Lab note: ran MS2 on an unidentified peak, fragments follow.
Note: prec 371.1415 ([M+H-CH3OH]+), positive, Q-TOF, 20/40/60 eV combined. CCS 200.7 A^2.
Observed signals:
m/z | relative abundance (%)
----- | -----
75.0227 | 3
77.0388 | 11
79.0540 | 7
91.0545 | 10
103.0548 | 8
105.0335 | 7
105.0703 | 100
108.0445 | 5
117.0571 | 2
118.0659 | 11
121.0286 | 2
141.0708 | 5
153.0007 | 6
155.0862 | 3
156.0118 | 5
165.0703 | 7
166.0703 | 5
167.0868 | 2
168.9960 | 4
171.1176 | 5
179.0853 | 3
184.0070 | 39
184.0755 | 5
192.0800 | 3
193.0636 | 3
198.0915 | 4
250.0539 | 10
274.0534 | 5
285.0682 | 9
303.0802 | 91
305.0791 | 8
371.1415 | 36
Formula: C21H26N2O4S
Smiles: COCc1cccc(CNC(=O)c2cccc(S(=O)(=O)NC3CCCC3)c2)c1
Name: 3-(cyclopentylsulfamoyl)-N-{[3-(methoxymethyl)phenyl]methyl}benzamide
